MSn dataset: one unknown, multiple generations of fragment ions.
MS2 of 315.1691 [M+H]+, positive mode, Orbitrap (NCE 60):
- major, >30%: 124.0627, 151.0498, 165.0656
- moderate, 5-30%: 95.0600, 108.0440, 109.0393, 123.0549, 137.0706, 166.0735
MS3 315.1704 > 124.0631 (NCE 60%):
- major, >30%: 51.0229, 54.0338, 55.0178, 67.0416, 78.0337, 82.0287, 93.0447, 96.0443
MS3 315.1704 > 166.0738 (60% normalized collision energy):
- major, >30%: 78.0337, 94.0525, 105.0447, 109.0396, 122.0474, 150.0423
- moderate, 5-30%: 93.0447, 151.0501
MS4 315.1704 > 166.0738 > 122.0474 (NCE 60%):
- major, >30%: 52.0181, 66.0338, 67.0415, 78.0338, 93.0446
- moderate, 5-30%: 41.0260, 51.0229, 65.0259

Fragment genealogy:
C18H23N2O3+ -(C12H15O2)-> C6H8N2O+
C18H23N2O3+ -(C10H13O)-> C8H10N2O2+ -(C2H4O)-> C6H6N2O+
1. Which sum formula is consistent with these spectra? C18H22N2O3
2. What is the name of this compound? 2-(4-tert-butylphenoxy)-N-(6-methoxypyridin-3-yl)acetamide
3. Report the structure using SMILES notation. COc1ccc(NC(=O)COc2ccc(C(C)(C)C)cc2)cn1
